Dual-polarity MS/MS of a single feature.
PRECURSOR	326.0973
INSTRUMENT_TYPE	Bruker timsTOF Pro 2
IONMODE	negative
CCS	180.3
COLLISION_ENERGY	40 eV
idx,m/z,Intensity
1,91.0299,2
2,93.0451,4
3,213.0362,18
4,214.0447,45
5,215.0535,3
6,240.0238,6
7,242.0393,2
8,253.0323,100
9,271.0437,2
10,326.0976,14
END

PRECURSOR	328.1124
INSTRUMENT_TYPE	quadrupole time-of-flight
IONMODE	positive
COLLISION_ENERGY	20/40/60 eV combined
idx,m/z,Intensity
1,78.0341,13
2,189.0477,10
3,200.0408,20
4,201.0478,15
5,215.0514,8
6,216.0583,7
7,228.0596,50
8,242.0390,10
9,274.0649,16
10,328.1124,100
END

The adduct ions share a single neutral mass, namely 327.1046 from 326.0973 as [M-H]-; 327.1051 from 328.1124 as [M+H]+.
Identify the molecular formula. C17H17N3O2S
Top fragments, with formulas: from the [M-H]- precursor, 240.0238 C12H6N3OS-, 214.0447 C11H8N3S-
Structure, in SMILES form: O=C(COCC1CC1)Nc1c(-c2cccs2)nc2ccccn12
Which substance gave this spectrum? 2-(cyclopropylmethoxy)-N-[2-(thiophen-2-yl)imidazo[1,2-a]pyridin-3-yl]acetamide
